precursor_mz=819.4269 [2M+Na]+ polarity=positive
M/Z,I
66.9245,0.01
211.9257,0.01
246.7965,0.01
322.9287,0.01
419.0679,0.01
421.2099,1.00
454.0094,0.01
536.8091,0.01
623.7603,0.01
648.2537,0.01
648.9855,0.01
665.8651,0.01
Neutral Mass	398.2206
Formula	C23H30N2O4
Fragments	421.2099 C23H30N2NaO4+
Rdbe	10
Instrument	Bruker timsTOF Pro 2
Collision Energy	60 eV
Ccs	286.1
